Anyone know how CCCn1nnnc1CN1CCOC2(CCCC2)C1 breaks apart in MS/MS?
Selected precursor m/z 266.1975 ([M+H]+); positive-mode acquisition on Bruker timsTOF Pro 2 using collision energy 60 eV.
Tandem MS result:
s [above 30% of base peak]: m/z 81.0707 [C6H9+],154.1233 [C9H16NO+],79.0550 [C6H7+]
m [5-30%]: m/z 124.1131 [C8H14N+],86.0608 [C4H8NO+],77.0394 [C6H5+],74.0609 [C3H8NO+]
w [below 5%]: m/z 70.0665 [C4H8N+],95.0863 [C7H11+],82.0661 [C5H8N+],96.0810 [C6H10N+],72.0450 [C3H6NO+]
